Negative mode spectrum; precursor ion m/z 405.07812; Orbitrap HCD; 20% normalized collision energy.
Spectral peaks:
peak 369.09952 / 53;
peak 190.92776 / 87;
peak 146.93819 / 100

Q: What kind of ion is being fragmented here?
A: [M+Cl]-
Q: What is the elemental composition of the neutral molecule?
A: C20H19ClN2O3
Q: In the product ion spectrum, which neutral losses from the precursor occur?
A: ClH (hydrogen chloride) to 369.09952
Q: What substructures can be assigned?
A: amide, ketone, methoxy, aniline nitrogen, benzene ring, aryl chloride
Q: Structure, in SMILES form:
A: c1c(C(=O)Nc2ccc(OC)cc2)ccc(NC2=C(C)C(=O)CC2)c1Cl
